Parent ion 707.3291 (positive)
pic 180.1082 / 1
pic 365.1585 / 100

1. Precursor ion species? [2M+Na]+
2. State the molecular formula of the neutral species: C18H22N4O3
3. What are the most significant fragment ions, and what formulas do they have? 365.1585 C18H22N4NaO3+
4. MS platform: Bruker timsTOF Pro 2
5. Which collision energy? 20/40/60 eV combined
6. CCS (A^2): 254.3
